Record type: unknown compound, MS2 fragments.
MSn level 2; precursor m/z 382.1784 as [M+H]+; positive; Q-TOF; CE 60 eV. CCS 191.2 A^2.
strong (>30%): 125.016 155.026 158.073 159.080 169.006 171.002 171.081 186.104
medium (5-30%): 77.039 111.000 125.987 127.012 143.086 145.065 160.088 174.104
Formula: C20H28ClNO4
Smiles: COc1ccc(Cl)cc1C1(CNC(=O)CC2(OC)CCC2)CCOCC1
